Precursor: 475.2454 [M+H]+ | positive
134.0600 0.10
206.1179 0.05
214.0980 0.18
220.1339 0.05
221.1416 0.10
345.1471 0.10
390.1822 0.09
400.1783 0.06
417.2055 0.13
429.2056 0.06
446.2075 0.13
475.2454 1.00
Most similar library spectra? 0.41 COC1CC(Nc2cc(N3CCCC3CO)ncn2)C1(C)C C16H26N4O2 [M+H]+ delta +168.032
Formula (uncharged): C26H30N6O3
Which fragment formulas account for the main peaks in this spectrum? 446.2075 C24H26N6O3+, 417.2055 C23H25N6O2+, 214.0980 C12H12N3O+
Candidate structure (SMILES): CCOc1cc(N2CCC(O)CC2)ccc1Nc1ncc2c(n1)N(C)c1ccccc1C(=O)N2C
Which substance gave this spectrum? XMD8-92
Instrument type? Orbitrap ID-X
Which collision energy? merged NCE 20/45/60
